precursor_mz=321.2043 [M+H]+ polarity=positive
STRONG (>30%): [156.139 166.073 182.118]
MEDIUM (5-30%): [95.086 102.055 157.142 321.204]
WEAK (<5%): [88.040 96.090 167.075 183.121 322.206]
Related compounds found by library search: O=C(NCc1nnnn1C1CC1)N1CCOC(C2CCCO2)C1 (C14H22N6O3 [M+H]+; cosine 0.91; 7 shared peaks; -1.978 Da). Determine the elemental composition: C15H24N6O2. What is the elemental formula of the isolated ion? C15H25N6O2+. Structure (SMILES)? O=C(NCc1nnnn1C1CC1)N1CCOCC(C2CCC2)C1. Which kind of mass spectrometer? Bruker timsTOF Pro 2. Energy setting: 20 eV. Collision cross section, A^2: 174.4.
